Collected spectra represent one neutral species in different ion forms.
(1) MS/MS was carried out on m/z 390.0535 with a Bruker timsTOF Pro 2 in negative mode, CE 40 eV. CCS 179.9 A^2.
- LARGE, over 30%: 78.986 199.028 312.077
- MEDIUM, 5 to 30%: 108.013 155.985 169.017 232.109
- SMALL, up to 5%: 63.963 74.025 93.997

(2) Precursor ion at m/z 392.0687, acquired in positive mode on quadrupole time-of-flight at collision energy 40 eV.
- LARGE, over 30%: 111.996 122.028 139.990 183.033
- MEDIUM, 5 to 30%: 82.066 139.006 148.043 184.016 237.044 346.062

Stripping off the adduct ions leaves 391.0608 from 390.0535 as [M-H]-; 391.0614 from 392.0687 as [M+H]+.
Formula: C14H18ClN3O6S
Fragments: from the [M+H]+ precursor, 184.016 C8H7ClNO2+; 139.990 C6H3ClNO+; 122.028 C3H8NO2S+; 111.996 C5H3ClN+; 82.066 C5H8N+
Smiles: CS(=O)(=O)N(CC(=O)O)CC1CN(C(=O)c2ccc(Cl)cn2)CCO1
